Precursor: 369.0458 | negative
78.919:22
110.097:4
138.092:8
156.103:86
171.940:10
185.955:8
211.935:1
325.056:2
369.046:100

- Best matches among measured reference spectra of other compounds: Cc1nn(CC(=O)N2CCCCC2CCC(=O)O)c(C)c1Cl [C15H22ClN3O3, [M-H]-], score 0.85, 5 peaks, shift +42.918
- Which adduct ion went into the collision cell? [M-H]-
- Anyone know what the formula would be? C15H19BrN2O4
- Major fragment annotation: 185.955 C6H5BrNO-; 171.940 C5H3BrNO-; 156.103 C8H14NO2-; 138.092 C8H12NO-; 110.097 C7H12N-; 78.919 Br-
- Assigned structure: O=C(O)CCC1CCCCN1C(=O)Cn1cc(Br)ccc1=O
- Library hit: 3-{1-[2-(5-bromo-2-oxo-1,2-dihydropyridin-1-yl)acetyl]piperidin-2-yl}propanoic acid
- Instrument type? Bruker timsTOF Pro 2
- Which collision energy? 20/40/60 eV combined
- CCS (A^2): 179.6
